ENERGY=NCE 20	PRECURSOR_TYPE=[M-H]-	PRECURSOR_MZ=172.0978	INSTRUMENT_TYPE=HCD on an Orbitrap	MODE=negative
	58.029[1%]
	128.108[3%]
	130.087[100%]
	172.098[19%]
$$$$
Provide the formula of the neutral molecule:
C8H15NO3
From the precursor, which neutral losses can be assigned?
C2H2O (ketene) to 130.087; CO2 (carbon dioxide) to 128.108
Classification:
Amino acids, peptides, and analogues
Identify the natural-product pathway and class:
Amino acids and Peptides / Small peptides / Dipeptides
Can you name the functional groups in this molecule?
carboxylic acid, amide
Translate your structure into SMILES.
CC(=O)NC(CC(C)C)C(=O)O
State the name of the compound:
N-Acetyl-L-leucine
Has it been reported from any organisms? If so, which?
Phaseolus vulgaris, Mus musculus
